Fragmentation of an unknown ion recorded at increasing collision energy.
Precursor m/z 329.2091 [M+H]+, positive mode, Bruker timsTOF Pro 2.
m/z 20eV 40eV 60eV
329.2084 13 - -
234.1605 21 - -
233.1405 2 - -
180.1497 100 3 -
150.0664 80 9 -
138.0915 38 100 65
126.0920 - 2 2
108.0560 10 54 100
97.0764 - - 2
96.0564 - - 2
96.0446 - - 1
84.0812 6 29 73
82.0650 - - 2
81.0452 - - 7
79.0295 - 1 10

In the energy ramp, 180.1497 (C10H18N3+) starts as the base peak and 108.0560 (C5H6N3+) ends as it.
1. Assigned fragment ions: 234.1605 C13H20N3O+; 180.1497 C10H18N3+; 150.0664 C7H8N3O+; 138.0915 C8H12NO+; 108.0560 C5H6N3+; 84.0812 C5H10N+; 79.0295 C4H3N2+
2. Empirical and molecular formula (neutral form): C17H24N6O
3. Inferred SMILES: Cc1cc(C)n(CC2CCCN2C(=O)CCNc2ncccn2)n1
